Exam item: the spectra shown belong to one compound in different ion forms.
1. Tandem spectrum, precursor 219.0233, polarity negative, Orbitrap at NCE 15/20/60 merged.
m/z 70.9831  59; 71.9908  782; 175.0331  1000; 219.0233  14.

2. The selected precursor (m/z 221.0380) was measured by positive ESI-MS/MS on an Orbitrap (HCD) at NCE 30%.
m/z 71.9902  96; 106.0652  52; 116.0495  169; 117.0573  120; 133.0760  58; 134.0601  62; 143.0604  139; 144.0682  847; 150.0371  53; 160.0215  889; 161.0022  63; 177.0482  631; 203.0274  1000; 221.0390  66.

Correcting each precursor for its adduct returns 220.0306 from 219.0233 as [M-H]-, 220.0307 from 221.0380 as [M+H]+.
Which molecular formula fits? C10H8N2O2S. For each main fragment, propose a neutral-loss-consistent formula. from the [M+H]+ precursor, 203.0274 C10H7N2OS+; 177.0482 C9H9N2S+; 160.0215 C9H6NS+. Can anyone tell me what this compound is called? 4-amino-3-phenyl-1,2-thiazole-5-carboxylic acid. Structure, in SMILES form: c1cccc(-c2nsc(C(=O)O)c2N)c1.
